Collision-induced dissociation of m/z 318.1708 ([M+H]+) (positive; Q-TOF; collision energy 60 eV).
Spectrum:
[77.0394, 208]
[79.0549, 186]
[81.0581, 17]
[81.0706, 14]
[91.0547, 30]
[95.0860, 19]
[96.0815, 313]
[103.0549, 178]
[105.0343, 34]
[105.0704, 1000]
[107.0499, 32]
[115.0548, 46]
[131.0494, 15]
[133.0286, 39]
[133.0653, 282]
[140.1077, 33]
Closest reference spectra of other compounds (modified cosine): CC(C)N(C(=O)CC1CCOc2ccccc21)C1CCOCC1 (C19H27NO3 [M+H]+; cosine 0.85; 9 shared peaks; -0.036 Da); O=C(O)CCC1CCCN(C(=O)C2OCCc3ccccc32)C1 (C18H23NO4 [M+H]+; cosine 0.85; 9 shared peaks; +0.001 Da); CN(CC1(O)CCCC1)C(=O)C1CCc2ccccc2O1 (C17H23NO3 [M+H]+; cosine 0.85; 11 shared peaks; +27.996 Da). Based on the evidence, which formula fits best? C18H23NO4. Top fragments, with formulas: 133.0653 C9H9O+, 133.0286 C8H5O2+, 115.0548 C9H7+, 105.0704 C8H9+, 103.0549 C8H7+, 96.0815 C6H10N+, 79.0549 C6H7+, 77.0394 C6H5+. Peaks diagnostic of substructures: 91.0547 = benzyl/tropylium, 77.0394 = phenyl. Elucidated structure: O=C(O)CCC1CCCN(C(=O)C2CCOc3ccccc32)C1. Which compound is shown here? 3-[1-(3,4-dihydro-2H-1-benzopyran-4-carbonyl)piperidin-3-yl]propanoic acid.
